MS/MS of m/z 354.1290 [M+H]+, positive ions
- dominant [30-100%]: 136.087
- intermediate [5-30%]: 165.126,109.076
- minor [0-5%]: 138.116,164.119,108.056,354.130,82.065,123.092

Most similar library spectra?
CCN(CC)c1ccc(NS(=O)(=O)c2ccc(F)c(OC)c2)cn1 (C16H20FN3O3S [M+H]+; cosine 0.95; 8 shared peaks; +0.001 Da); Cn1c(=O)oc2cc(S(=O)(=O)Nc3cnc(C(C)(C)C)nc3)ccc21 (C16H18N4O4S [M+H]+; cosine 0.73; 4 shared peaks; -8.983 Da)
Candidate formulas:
C10H20ClN7O5 (+0.8 ppm), C16H20FN3O3S (+2.2 ppm), C16H20F5NS (-5.5 ppm); 83 CHNOPSFCl formulas within 10 ppm
Molecular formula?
C16H20FN3O3S
Fragmentation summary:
164.119 C9H14N3+; 136.087 C7H10N3+
Can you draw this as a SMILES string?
CCN(CC)c1ccc(NS(=O)(=O)c2ccc(OC)cc2F)cn1
Instrument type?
Bruker timsTOF Pro 2
Which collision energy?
40 eV
Collision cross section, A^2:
184.4
